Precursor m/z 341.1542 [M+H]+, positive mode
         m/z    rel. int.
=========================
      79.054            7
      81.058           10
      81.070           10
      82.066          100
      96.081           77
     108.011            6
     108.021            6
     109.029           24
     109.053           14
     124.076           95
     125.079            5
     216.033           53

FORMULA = C16H24N2O4S
FRAGMENTS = 216.033 C8H10NO4S+, 124.076 C7H10NO+, 109.029 C6H5O2+, 96.081 C6H10N+, 82.066 C5H8N+
SMILES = Cc1oc(S(=O)(=O)N(C)C)cc1C(=O)N1CCC2CCCCC21
INSTRUMENT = Bruker timsTOF Pro 2
COLLISION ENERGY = 60 eV
CCS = 184.5
